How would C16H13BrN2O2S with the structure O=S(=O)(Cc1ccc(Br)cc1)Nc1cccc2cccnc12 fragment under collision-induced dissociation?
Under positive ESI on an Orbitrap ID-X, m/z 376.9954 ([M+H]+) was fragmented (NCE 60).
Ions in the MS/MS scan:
[89.038, 26]|[90.046, 107]|[144.068, 130]|[168.965, 999]
